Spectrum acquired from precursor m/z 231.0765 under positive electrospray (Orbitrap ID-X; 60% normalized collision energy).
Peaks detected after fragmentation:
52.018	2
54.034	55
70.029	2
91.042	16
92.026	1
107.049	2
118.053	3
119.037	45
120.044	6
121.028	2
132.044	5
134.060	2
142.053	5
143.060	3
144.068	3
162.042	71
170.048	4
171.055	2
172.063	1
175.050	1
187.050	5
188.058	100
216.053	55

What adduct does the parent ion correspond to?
[M+H]+
Mass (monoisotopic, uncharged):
230.0691
Molecular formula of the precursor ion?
C12H11N2O3+
Label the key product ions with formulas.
216.053 C11H8N2O3+; 188.058 C10H8N2O2+; 142.053 C9H6N2+
Determine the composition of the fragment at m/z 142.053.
C9H6N2+
Neutral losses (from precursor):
CH3 (a methyl radical) to 216.053
Which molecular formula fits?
C12H10N2O3
What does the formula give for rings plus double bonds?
9
Functional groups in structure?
carboxylic acid, methoxy, benzene ring, pyrimidine
2D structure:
n1cc(C(=O)O)cnc1-c1ccccc1OC
